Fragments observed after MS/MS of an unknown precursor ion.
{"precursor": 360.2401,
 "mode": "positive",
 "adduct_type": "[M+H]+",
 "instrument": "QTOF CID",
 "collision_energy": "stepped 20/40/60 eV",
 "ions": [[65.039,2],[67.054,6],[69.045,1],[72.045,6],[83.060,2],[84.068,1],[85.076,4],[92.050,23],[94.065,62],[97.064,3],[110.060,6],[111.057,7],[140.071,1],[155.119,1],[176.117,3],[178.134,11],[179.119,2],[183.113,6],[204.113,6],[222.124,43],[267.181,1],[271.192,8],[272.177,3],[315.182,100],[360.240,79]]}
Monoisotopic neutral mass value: 359.2321
Any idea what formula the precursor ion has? C19H30N5O2+
Which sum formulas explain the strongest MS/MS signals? 315.182 C17H23N4O2+; 271.192 C16H23N4+; 222.124 C11H16N3O2+; 178.134 C10H16N3+; 111.057 C5H7N2O+; 94.065 C6H8N+; 92.050 C6H6N+; 67.054 C5H7+
What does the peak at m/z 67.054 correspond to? C5H7+
Losses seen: C2H7N (dimethylamine or ethylamine) to 315.182
Top-ranked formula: C19H29N5O2
Index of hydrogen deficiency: 8
Identify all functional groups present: amide, tertiary amine, urea, pyridine, piperidine, piperazine
Write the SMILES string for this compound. CN(C)C(=O)N1CCC(C(=O)N2CCN(Cc3cccnc3)CC2)CC1
